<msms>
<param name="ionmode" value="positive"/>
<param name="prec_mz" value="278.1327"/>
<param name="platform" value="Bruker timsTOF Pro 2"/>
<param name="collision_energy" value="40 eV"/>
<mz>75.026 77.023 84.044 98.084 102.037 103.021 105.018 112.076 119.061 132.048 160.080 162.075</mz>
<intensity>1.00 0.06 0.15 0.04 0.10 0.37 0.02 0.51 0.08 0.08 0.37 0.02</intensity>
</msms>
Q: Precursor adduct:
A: [M+H]+
Q: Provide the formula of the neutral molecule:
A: C14H19N3OS
Q: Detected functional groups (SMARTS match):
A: amide, thioether, benzene ring, imidazole
Q: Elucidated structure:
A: CSCCC(=O)NCCCn1cnc2ccccc21
Q: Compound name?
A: N-[3-(1H-1,3-benzodiazol-1-yl)propyl]-3-(methylsulfanyl)propanamide
